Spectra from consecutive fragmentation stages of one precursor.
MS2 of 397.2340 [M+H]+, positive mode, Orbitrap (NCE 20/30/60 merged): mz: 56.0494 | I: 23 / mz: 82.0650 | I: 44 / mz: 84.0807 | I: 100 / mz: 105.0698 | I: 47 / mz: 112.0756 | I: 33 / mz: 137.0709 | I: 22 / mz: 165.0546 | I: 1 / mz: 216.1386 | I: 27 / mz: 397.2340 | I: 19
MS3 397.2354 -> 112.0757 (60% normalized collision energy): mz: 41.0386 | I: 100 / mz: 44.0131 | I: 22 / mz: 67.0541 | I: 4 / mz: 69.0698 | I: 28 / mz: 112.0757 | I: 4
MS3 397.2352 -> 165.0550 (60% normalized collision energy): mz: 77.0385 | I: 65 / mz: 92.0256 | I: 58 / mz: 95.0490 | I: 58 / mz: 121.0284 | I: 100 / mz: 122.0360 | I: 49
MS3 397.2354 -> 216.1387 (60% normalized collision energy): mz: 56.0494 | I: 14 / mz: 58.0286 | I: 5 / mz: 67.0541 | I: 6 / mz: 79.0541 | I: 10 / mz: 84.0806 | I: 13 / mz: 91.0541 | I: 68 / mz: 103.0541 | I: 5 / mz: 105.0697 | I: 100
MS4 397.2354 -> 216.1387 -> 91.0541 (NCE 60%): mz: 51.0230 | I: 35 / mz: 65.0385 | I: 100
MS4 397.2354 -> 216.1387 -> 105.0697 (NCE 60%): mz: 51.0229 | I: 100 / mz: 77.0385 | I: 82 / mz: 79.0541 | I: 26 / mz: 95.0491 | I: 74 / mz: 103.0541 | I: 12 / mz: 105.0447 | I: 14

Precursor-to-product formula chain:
C21H29N6O2+ -(C15H19N5O)-> C6H10NO+
C21H29N6O2+ -(C7H11N5O)-> C14H18NO+ -(C7H11NO)-> C7H7+
C21H29N6O2+ -(C7H11N5O)-> C14H18NO+ -(C6H9NO)-> C8H9+
Formula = C21H28N6O2
Smiles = O=C(NC1CCN(C(=O)CCc2ccccc2)CC1)C1CCc2nnnn2CC1
